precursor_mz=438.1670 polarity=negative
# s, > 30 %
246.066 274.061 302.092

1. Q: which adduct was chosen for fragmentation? [M+HCOO]-
2. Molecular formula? C22H23N3O4
3. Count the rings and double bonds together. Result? 13
4. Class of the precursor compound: Organoheterocyclic compounds > Diazanaphthalenes > Benzodiazines
5. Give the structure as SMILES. C#Cc1cccc(Nc2ncnc3cc(OCCOC)c(OCCOC)cc23)c1
6. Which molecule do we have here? Erlotinib
7. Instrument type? Orbitrap ID-X
8. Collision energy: 60% (normalized)
